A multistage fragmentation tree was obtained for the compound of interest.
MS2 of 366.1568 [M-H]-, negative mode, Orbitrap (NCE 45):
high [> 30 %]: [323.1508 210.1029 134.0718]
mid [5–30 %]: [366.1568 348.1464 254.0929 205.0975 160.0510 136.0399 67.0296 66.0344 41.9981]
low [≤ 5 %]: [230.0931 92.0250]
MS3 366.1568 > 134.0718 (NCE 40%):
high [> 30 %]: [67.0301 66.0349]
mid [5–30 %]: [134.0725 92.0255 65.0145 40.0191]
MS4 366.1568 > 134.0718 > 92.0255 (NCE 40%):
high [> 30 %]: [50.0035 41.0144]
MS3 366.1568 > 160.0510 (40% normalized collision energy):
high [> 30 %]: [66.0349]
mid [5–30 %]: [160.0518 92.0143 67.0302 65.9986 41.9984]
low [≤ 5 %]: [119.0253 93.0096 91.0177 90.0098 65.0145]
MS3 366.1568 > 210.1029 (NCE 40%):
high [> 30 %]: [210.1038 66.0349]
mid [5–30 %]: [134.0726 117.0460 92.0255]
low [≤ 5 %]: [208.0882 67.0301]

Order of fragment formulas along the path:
C19H20N5O3- -(C12H12N2O3)-> C7H8N3- -(C3H6)-> C4H2N3-
C19H20N5O3- -(C11H14N2O2)-> C8H6N3O-
C19H20N5O3- -(C6H8N2O3)-> C13H12N3-
FORMULA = C19H21N5O3
SMILES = O1CCN(C(=O)c2cccc(NC(=O)c3cnc(C4CC4)nc3N)c2)CC1
